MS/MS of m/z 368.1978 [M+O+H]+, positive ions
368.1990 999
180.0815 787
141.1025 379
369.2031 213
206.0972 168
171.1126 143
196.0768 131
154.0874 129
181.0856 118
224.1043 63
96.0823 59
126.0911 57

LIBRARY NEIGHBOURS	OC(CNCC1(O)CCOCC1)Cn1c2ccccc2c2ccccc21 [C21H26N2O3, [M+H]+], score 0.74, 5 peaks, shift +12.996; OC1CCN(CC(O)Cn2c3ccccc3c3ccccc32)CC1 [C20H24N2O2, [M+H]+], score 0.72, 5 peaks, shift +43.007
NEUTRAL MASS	351.1947
FORMULA	C21H25N3O2
PRECURSOR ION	C21H26N3O3+
FRAGMENTS	206.0972 C15H12N+, 180.0815 C13H10N+, 171.1126 C8H15N2O2+, 154.0874 C8H12NO2+, 141.1025 C7H13N2O+, 126.0911 C7H12NO+, 96.0823 C6H10N+
SMILES	C(N)(=O)C1CCN(CC(O)Cn2c3ccccc3c3ccccc32)CC1
INSTRUMENT	Bruker timsTOF Pro 2
COLLISION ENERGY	stepped 20/40/60 eV
CCS	189.8
